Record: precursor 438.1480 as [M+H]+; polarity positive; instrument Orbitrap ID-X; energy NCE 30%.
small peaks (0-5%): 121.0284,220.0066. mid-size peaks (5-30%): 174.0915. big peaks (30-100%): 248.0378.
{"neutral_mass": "437.1409", "precursor_ion": "C23H24N3O4S+", "fragments": "248.0378 C12H10NO3S+, 174.0915 C11H12NO+", "formula": "C23H23N3O4S", "rdbe": "14", "class": "Benzenoids / Benzene and substituted derivatives", "groups": "amide, methoxy, thioether, benzene ring, indole", "name": "N-(4-{[2-(5-METHOXY-1H-INDOL-3-YL)ETHYL]CARBAMOYL}PHENYL)-5,6-DIHYDRO-1,4-OXATHIINE-2-CARBOXAMIDE", "smiles": "COc1ccc2[nH]cc(CCNC(=O)c3ccc(NC(=O)C4=CSCCO4)cc3)c2c1"}
